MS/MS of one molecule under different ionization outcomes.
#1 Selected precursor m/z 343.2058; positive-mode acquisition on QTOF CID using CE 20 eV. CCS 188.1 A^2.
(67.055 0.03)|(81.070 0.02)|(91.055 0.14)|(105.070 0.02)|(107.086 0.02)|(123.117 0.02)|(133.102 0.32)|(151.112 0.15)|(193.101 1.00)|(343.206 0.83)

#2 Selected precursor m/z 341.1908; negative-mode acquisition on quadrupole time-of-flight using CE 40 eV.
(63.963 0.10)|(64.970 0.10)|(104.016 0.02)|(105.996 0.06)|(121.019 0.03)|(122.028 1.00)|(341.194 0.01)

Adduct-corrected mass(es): 342.1985 from 343.2058 as [M+H]+, 342.1981 from 341.1908 as [M-H]-.
{"formula": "C17H30N2O3S", "fragments": "from the [M+H]+ precursor, 151.112 C10H15O+, 133.102 C10H13+, 91.055 C7H7+", "smiles": "CC(C)NS(=O)(=O)C1CCN(C(=O)C2CC2C2CCCCC2)C1"}
